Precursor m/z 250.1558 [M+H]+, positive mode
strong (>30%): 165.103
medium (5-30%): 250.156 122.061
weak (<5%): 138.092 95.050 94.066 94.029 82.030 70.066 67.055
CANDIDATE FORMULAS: C10H20FN3O3 (-1.4 ppm), C13H19N3O2 (+3.2 ppm), C11H24NO3P (-3.4 ppm), C12H24ClNO2 (-4.1 ppm), C8H20ClN7 (+6.6 ppm)
FORMULA: C13H19N3O2
PRECURSOR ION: C13H20N3O2+
SMILES: C=CCNC(=O)CN1CCC(c2cnco2)CC1
INSTRUMENT: Bruker timsTOF Pro 2
COLLISION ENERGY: stepped 20/40/60 eV
CCS: 162.9
